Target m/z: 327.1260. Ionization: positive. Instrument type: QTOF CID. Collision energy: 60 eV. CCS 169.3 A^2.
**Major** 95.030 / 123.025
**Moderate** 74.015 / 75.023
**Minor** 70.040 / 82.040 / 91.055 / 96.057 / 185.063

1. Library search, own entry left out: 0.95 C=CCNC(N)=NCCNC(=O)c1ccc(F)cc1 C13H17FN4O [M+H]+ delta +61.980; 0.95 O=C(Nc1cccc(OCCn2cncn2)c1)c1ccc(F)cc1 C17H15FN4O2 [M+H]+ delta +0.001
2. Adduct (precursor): [M+H]+
3. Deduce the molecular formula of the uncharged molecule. C17H15FN4O2
4. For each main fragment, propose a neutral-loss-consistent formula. 123.025 C7H4FO+; 95.030 C6H4F+; 75.023 C6H3+; 70.040 C2H4N3+
5. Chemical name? 2-fluoro-N-{3-[2-(1H-1,2,4-triazol-1-yl)ethoxy]phenyl}benzamide
6. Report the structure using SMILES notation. O=C(Nc1cccc(OCCn2cncn2)c1)c1ccccc1F
